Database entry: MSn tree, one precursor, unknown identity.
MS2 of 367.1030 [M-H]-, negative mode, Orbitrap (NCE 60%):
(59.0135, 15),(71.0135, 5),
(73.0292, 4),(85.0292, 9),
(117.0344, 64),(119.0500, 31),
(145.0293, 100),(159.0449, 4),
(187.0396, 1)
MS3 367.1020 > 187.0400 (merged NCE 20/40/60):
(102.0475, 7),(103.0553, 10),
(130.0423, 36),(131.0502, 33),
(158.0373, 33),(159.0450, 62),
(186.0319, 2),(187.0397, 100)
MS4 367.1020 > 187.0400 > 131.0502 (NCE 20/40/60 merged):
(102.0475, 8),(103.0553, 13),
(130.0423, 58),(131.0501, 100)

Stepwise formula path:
C17H19O9- -(C6H12O6)-> C11H7O3- -(C2O2)-> C9H7O-
1. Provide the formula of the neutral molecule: C17H20O9
2. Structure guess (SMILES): CC(=O)OC1C(O)C(CO)OC(O)C1OC(=O)C=Cc1ccc(O)cc1
